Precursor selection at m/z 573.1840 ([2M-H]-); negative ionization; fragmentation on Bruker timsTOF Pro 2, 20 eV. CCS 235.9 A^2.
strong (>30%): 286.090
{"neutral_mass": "287.0958", "formula": "C16H14FNO3"}
